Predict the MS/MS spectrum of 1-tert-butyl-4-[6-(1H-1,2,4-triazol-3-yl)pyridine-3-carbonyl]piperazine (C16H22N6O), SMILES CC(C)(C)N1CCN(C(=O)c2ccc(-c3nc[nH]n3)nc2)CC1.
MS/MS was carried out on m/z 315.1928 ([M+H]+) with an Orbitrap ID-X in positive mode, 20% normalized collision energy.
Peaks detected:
57.0697; 6 C4H9+ / 173.0460; 15 C8H5N4O+ / 216.0883; 3 C10H10N5O+ / 259.1305; 100 C12H15N6O+ / 315.1932; 18 C16H23N6O+
